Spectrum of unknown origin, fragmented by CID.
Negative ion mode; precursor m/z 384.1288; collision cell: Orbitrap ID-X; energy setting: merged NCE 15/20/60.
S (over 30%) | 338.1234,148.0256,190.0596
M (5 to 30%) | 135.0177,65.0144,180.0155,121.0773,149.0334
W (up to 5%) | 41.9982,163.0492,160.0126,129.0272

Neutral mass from [M+HCOO]-: 384.1288 - 44.9982 = 339.1306 Da.
formula_candidates=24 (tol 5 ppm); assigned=C15H16F3N5O; error=-0.3 ppm; rdbe=9
The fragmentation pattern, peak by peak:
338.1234 C15H15F3N5O-, loss of formic acid from the adduct (CH2O2)
190.0596 C7H7F3N3-, loss of C9H10N2O3
149.0334 C5H4F3N2-, loss of C11H13N3O3
135.0177 C4H2F3N2-, loss of C12H15N3O3
121.0773 C7H9N2-, loss of C9H8F3N3O3
65.0144 C3HN2-, loss of C13H16F3N3O3
Likely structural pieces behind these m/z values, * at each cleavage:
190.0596 *N1CCn2nc(C(F)(F)F)cc2C1
135.0177 *c1cc(C(F)(F)F)nn1*
121.0773 *Nc1cc(C)nc(C)c1
Match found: C15H16F3N5O / Cc1cc(NC(=O)N2CCn3nc(C(F)(F)F)cc3C2)cc(C)n1
